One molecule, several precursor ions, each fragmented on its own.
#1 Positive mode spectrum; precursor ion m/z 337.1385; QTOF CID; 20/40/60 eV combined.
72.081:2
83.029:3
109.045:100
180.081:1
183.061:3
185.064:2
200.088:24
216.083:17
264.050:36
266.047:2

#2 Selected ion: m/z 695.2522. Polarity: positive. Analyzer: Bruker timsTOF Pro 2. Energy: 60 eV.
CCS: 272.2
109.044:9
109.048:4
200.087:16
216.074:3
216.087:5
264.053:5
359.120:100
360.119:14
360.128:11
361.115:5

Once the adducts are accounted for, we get 336.1312 from 337.1385 as [M+H]+; 336.1315 from 695.2522 as [2M+Na]+.
FORMULA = C17H21FN2O2S
FRAGMENTS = from the [2M+Na]+ precursor, 359.120 C17H21FN2NaO2S+; 200.087 C13H11FN+; 109.044 C7H6F+
SMILES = S(=O)(=O)(c1ccc(NCc2ccccc2F)cc1)N(CC)CC
NAME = N,N-diethyl-4-{[(2-fluorophenyl)methyl]amino}benzene-1-sulfonamide
